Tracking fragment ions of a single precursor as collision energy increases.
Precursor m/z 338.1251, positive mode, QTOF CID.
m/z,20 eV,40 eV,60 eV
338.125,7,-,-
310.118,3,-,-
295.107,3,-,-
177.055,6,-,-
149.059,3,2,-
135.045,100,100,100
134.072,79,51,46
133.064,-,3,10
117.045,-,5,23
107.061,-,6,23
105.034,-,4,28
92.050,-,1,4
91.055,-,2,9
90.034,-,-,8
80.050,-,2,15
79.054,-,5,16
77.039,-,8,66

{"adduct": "[M+H]+", "fragments": "135.045 C8H7O2+, 105.034 C7H5O+, 79.054 C6H7+, 77.039 C6H5+", "formula": "C17H15N5O3", "smiles": "O=C(CCc1ccc2c(c1)OCO2)Nc1cccc(-n2cnnn2)c1"}
